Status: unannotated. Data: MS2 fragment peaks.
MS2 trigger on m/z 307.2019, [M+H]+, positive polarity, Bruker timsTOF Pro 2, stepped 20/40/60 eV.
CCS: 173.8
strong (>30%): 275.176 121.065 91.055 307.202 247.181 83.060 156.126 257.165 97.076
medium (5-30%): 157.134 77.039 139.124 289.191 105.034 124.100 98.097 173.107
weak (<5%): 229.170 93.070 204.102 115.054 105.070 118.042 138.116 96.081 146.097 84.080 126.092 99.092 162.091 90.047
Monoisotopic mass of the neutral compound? 306.1943
Precursor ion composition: C17H27N2O3+
Note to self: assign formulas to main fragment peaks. 275.176 C16H23N2O2+; 121.065 C8H9O+; 91.055 C7H7+
Which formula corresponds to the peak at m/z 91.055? C7H7+
Which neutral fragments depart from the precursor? CH4O (methanol) to 275.176
List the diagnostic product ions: 91.055 = benzyl/tropylium; 77.039 = phenyl
Which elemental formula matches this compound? C17H26N2O3
Rings/DBs: 6
Functional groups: amide; alcohol; methoxy; tertiary amine; benzene ring; piperazine
Give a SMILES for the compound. COC(C(=O)N1CCN(CC(C)(C)O)CC1)c1ccccc1
